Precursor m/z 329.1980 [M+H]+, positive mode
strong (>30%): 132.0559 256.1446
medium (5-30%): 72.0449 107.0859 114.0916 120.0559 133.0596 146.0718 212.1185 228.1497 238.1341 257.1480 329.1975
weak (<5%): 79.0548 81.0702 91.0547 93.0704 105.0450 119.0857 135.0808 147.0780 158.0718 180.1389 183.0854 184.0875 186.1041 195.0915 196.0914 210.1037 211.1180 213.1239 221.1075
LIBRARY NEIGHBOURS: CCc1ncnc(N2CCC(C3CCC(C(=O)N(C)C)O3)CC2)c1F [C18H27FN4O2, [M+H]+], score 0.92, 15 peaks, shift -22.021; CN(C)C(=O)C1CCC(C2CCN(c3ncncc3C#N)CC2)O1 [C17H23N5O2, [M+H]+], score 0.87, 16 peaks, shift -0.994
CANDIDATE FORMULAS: C18H24N4O2 (+2.4 ppm), C13H24F4N4O (+6.4 ppm), C17H28O6 (+6.5 ppm); 30 CHNOPSFCl formulas within 10 ppm
FORMULA: C18H24N4O2
GROUPS: amide, nitrile, pyridine, piperidine
SMILES: CN(C)C(=O)C1CCC(C2CCN(c3ccncc3C#N)CC2)O1
INSTRUMENT: Bruker timsTOF Pro 2
COLLISION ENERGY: 40 eV
CCS: 176.6
